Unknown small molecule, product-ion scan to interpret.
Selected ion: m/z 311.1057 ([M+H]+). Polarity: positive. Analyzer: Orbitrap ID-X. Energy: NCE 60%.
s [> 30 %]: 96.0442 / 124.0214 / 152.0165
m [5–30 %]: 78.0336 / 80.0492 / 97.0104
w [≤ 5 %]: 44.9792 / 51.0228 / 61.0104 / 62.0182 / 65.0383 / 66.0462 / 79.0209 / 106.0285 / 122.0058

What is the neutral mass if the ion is [M+H]+? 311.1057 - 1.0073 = 310.0984 Da.
5 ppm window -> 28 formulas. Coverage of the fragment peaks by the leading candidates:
C12H20F2N2OS2 -0.3 ppm, 76%
C14H18N2O4S -1.0 ppm, 100%
C9H19ClN6O2S +1.8 ppm, 76%
C8H19N6O3PS +2.3 ppm, 100%
Coverage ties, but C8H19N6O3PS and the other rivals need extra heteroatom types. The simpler C14H18N2O4S is right (-1.0 ppm; RDBE 7).
Proposed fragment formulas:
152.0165 C7H6NOS+, loss of C7H13NO3
124.0214 C6H6NS+, loss of C8H13NO4
96.0442 C5H6NO+, loss of C9H13NO3S
80.0492 C5H6N+, loss of C9H13NO4S
78.0336 C5H4N+, loss of C9H15NO4S
Answer: C14H18N2O4S, COC(=O)C1CC(OC)CN1C(=O)c1cccnc1SC
